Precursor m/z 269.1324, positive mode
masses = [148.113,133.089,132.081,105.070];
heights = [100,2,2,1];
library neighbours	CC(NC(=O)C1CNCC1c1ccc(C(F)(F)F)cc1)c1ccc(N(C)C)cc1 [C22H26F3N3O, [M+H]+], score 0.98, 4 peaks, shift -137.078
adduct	[M+H]+
formula	C13H20N2O2S
precursor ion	C13H21N2O2S+
smiles	Cc1cccc(N2CCN(S(C)(=O)=O)CC2)c1C
name	1-(2,3-dimethylphenyl)-4-methanesulfonylpiperazine
instrument	Bruker timsTOF Pro 2
collision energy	40 eV
ccs	157.6
